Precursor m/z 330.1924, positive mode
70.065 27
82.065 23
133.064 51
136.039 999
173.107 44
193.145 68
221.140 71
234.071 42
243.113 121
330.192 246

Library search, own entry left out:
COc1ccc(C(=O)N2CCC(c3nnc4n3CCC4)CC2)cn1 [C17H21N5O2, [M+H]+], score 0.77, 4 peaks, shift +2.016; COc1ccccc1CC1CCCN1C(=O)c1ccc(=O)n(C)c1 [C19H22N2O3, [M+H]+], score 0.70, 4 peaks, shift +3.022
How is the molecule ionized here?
[M+H]+
Molecular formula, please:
C17H23N5O2
Key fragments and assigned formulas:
221.140 C11H17N4O+, 193.145 C10H17N4+, 173.107 C11H13N2+, 136.039 C7H6NO2+
Record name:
2-METHOXY-5-[4-(4-PROPYL-4H-1,2,4-TRIAZOL-3-YL)PIPERIDINE-1-CARBONYL]PYRIDINE
Connectivity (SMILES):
CCCn1cnnc1C1CCN(C(=O)c2ccc(OC)nc2)CC1
Instrument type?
Orbitrap ID-X
CE:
30% (normalized)
